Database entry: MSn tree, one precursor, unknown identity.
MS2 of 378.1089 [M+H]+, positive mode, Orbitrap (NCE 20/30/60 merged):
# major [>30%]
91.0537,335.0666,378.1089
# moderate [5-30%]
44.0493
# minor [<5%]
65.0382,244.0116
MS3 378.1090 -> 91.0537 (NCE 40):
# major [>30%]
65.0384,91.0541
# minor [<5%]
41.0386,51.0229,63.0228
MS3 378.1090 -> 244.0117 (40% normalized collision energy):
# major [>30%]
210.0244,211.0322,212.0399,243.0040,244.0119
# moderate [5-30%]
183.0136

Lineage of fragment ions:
C21H20N3S2+ -(C14H13N3S2)-> C7H7+
C21H20N3S2+ -(C9H12N)-> C12H8N2S2+
FORMULA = C21H19N3S2
SMILES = CN1CCc2nc(SCc3ccccc3)c(C#N)c(-c3cccs3)c2C1
